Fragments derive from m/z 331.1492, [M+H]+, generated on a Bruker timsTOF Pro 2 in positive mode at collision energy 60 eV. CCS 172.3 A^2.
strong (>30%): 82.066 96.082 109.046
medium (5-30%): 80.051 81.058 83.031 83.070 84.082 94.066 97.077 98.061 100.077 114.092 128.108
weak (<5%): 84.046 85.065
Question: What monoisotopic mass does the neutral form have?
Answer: 330.1413
Question: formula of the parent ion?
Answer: C15H24FN2O3S+
Question: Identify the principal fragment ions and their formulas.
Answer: 128.108 C7H14NO+; 114.092 C6H12NO+; 109.046 C7H6F+; 97.077 C5H9N2+; 96.082 C6H10N+; 84.082 C5H10N+; 82.066 C5H8N+; 81.058 C5H7N+
Question: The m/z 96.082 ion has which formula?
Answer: C6H10N+
Question: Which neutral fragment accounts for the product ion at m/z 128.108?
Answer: C8H10FNO2S
Question: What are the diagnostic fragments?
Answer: 109.046 = fluorobenzyl
Question: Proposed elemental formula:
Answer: C15H23FN2O3S
Question: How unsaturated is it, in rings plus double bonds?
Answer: 5
Question: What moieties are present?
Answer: methoxy; tertiary amine; sulfonamide; benzene ring; pyrrolidine; aryl fluoride
Question: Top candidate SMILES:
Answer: COC1CC(CN(C)S(=O)(=O)c2cc(C)cc(F)c2)N(C)C1
Question: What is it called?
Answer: 3-fluoro-N-{[(2S,4S)-4-methoxy-1-methylpyrrolidin-2-yl]methyl}-N,5-dimethylbenzene-1-sulfonamide
